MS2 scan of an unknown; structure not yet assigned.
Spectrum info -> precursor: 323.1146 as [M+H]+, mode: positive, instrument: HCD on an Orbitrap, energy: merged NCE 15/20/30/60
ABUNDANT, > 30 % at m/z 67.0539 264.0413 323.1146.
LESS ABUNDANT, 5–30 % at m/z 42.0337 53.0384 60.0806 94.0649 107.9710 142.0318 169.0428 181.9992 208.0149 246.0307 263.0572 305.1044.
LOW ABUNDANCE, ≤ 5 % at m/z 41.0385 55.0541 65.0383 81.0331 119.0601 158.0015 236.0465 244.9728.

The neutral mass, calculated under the [M+H]+ assumption, is 323.1146 - 1.0073 = 322.1073 Da.
5 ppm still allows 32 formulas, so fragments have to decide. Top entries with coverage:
C10H14N10OS +0.1 ppm, 93%
C12H17F3N4OS -0.6 ppm, 98%
C9H16ClFN8O2 +1.4 ppm, 87%
Assigned: C12H17F3N4OS; ppm error -0.6; rings + double bonds 5.
The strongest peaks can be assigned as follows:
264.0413 C9H9F3N3OS+, loss of C3H9N
263.0572 C9H10F3N4S+, loss of C3H8O
246.0307 C9H7F3N3S+, loss of C3H11NO
208.0149 C6H5F3N3S+, loss of C6H13NO
181.9992 C4H3F3N3S+, loss of C8H15NO
94.0649 C6H8N+, loss of C6H10F3N3OS
67.0539 C5H7+, loss of C7H11F3N4OS
60.0806 C3H10N+, loss of C9H8F3N3OS
53.0384 C4H5+, loss of C8H13F3N4OS
Parts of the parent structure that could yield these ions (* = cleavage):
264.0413 *C(=O)C1CCCN(c2nc(C(F)(F)F)ns2)C1
60.0806 *NCCC
Verdict: C(C)CNC(=O)C1CCCN(c2nc(C(F)(F)F)ns2)C1 (formula C12H17F3N4OS).
